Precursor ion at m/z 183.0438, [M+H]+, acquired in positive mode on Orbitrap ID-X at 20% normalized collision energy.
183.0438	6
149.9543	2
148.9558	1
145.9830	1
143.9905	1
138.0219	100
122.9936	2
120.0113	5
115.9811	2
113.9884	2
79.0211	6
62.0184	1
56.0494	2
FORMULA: C4H10N2O4S
FRAGMENTS: 138.0219 C3H8NO3S+; 120.0113 C3H6NO2S+
NEUTRAL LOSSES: CH3NO (formamide (or NH3 + CO)) to 138.0219
SMILES: C(CS(=O)(=O)O)NCC(N)=O
